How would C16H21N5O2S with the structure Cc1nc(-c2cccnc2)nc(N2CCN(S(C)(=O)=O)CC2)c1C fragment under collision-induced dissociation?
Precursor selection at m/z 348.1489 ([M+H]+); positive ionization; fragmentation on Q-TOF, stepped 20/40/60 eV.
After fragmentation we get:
105.045 4 = C6H5N2+, 184.088 4 = C11H10N3+, 185.095 4, 199.107 5, 200.117 20, 201.115 12 = C11H13N4+, 211.099 5 = C12H11N4+, 213.114 16 = C12H13N4+
214.121 9, 225.114 14 = C13H13N4+, 227.130 7 = C13H15N4+, 241.146 54 = C14H17N4+, 254.141 6 = C14H16N5+, 348.150 100 = C16H22N5O2S+
